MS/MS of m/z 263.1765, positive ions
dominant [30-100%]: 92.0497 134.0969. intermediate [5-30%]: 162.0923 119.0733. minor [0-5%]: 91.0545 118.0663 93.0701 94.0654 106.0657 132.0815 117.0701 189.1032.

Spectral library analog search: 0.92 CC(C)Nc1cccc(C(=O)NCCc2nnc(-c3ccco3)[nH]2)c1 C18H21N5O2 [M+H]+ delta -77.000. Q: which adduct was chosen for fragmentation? [M+H]+. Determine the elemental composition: C15H22N2O2. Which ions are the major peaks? 162.0923 C10H12NO+, 134.0969 C9H12N+, 92.0497 C6H6N+. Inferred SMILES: CC(C)Nc1cccc(C(=O)N(CCO)C2CC2)c1. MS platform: Bruker timsTOF Pro 2. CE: 40 eV. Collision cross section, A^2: 165.8.
